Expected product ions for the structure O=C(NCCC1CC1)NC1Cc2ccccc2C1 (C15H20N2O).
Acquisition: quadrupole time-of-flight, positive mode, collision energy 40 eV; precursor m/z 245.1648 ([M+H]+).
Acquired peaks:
{"ions": [[86.0969,3,"C5H12N+"],[91.0547,13,"C7H7+"],[115.0548,40,"C9H7+"],[117.0702,100,"C9H9+"]]}
